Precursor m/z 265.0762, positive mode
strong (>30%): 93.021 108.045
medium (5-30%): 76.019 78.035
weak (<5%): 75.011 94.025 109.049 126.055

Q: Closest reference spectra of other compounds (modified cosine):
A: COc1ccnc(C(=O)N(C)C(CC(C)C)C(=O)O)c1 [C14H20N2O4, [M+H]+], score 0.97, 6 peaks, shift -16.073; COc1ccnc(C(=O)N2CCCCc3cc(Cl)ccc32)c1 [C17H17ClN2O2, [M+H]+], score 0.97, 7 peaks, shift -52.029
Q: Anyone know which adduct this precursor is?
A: [M+H]+
Q: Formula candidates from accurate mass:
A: C8H13FN4O3S (-1.2 ppm), C11H9F5N2 (+1.3 ppm), C11H12N4O2S (+3.1 ppm), C6H13ClN8S (+6.4 ppm), C10H16O6S (+8.2 ppm); 31 CHNOPSFCl formulas within 10 ppm
Q: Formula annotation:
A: C11H12N4O2S
Q: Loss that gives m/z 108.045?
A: C5H7N3OS
Q: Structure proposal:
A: CCc1nnc(NC(=O)c2cc(OC)ccn2)s1
Q: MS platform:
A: Bruker timsTOF Pro 2
Q: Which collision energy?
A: 60 eV
